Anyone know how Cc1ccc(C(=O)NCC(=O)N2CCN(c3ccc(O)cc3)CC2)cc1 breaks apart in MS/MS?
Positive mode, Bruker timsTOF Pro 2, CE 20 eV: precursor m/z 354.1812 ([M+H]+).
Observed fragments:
m/z        Intensität Zuordnung
--------------------------------
119.049    9          C8H7O+
148.076    5          C9H10NO+
176.071    15         C10H10NO2+
179.118    100        C10H15N2O+
354.182    8          C20H24N3O3+
CCS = 185.4
